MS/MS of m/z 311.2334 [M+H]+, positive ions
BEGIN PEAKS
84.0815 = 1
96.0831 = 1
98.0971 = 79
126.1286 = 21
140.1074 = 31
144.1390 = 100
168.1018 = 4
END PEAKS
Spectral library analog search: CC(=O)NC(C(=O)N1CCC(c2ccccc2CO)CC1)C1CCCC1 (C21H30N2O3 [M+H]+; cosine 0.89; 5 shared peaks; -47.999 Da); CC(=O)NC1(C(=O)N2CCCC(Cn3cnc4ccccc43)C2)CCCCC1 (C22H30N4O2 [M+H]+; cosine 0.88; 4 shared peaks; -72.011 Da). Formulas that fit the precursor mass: C17H30N2O3 (+1.5 ppm), C15H32F2N2S (+2.2 ppm), C17H30F4 (-7.2 ppm), C15H29F3N2O (+9.4 ppm); 11 CHNOPSFCl formulas within 10 ppm. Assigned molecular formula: C17H30N2O3. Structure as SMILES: CCCC1(CO)CCN(C(=O)C2(NC(C)=O)CCCCC2)C1. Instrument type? Bruker timsTOF Pro 2. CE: 40 eV. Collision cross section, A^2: 176.9.
